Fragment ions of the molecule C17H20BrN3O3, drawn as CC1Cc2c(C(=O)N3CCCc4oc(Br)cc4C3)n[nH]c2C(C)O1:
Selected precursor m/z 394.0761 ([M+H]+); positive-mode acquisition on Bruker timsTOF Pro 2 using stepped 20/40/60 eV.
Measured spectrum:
above 30% of base peak: m/z 179.082 [C9H11N2O2+], 198.976 [C8H8BrO+]
5-30%: m/z 91.055 [C7H7+], 92.062 [C7H8+], 120.057 [C6H6N3+], 135.056 [C7H7N2O+], 136.076 [C8H10NO+], 170.981 [C7H8Br+], 208.109 [C10H14N3O2+], 314.151 [C17H20N3O3+], 394.078 [C17H21BrN3O3+]
Ion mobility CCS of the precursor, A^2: 184.5
